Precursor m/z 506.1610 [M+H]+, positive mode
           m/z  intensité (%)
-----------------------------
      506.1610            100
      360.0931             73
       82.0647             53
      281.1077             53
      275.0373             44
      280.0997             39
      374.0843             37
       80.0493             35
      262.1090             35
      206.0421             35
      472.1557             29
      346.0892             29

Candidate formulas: C21H24FN7O5S (-1.3 ppm), C19H21ClF5N9 (+1.7 ppm), C14H30F3N3O11S (-3.1 ppm), C24H26ClF2N5OS (+4.5 ppm); 191 CHNOPSFCl formulas within 5 ppm. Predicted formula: C21H24FN7O5S. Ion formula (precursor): C21H25FN7O5S+. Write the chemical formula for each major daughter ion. 360.0931 C16H15FN5O2S+; 82.0647 C5H8N+; 80.0493 C5H6N+. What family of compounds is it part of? Benzenesulfonyl compounds. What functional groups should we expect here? sulfone, aniline nitrogen, nitro, benzene ring, piperidine, pyrimidine, aryl fluoride. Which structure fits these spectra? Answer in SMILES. CC(C)c1noc(C2CCN(c3ncnc(Nc4ccc(S(C)(=O)=O)cc4F)c3[N+](=O)[O-])CC2)n1. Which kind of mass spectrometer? Orbitrap ID-X, MSn scans merged into one pseudo-MS2. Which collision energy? stepped or merged NCE 20/30/40/60.
